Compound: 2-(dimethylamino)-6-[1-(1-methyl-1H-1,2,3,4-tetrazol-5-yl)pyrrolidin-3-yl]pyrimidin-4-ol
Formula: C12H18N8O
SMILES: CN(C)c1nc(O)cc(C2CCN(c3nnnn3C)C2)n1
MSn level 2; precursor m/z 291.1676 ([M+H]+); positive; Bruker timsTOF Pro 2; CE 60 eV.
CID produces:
strong (>30%): 71.0603 92.0495 121.0767 [C7H9N2+] 166.0980 [C8H12N3O+] 96.0442 119.0605 [C7H7N2+] 95.0609 [C5H7N2+] 80.0498 82.0525 [C4H6N2+] 106.0524 [C6H6N2+] 135.0560 [C7H7N2O+] 121.0398 [C6H5N2O+] 130.0656
medium (5-30%): 120.0444 [C7H6NO+] 93.0452 [C5H5N2+] 103.0548 81.0449 [C4H5N2+] 110.0600 68.0497 [C4H6N+] 69.0446 [C3H5N2+]
CCS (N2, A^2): 162.6
